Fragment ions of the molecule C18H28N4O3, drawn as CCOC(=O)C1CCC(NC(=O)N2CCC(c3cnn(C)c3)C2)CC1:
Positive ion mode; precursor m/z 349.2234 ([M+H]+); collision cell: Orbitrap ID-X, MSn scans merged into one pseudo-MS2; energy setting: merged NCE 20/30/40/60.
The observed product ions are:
ABUNDANT: m/z 152.1181	135.0916	123.0917
LESS ABUNDANT: m/z 349.2233	195.1240	178.0975	95.0603	94.0650	93.0572	81.0696	42.0338	41.0386
